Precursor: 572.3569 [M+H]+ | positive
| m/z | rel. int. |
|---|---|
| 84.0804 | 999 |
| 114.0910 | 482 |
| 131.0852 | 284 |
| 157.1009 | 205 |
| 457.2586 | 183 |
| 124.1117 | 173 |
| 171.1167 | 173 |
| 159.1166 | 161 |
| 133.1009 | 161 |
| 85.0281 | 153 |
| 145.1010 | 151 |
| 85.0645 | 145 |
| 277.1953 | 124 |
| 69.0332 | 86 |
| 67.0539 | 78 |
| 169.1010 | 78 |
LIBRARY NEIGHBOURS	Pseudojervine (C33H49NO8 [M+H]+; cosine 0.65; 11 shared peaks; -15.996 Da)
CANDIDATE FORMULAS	C23H51Cl2N9O3 (+0.8 ppm), C34H48ClF2N3 (-1.5 ppm), C33H49NO7 (-2.2 ppm), C21H46F5N7O5 (+2.7 ppm), C25H51ClFN5O6 (-2.7 ppm); 81 CHNOPSFCl formulas within 5 ppm
FORMULA	C33H49NO7
FRAGMENTS	131.0852 C10H11+, 114.0910 C6H12NO+, 84.0804 C5H10N+
RDBE	10
SMILES	Cc1c(C(C)C2NCC(C)CC2O)ccc2c1CC1C2CC=C2CC(OC3OC(CO)C(O)C(O)C3O)CCC21C
NAME	Veratrosine
REPORTED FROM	Veratrum dahuricum, Veratrum viride, Veratrum nigrum
INSTRUMENT	Orbitrap ID-X
COLLISION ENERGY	60% (normalized)
